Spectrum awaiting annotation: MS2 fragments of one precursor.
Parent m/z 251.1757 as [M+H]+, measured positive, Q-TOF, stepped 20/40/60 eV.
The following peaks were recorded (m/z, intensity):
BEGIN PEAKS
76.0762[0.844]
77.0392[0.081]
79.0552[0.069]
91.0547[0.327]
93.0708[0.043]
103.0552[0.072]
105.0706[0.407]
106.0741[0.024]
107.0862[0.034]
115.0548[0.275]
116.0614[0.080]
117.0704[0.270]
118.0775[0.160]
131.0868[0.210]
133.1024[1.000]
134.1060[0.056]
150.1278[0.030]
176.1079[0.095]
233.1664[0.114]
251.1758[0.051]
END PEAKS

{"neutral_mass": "250.1681", "precursor_ion": "C14H23N2O2+", "fragments": "133.1024 C10H13+; 115.0548 C9H7+; 105.0706 C8H9+; 91.0547 C7H7+; 76.0762 C3H10NO+", "diagnostic_ions": "91.0547 = benzyl/tropylium, 77.0392 = phenyl", "formula": "C14H22N2O2", "rdbe": "5", "groups": "alcohol; urea; benzene ring", "smiles": "Cc1ccc(CCNC(=O)NCC(C)O)c(C)c1"}
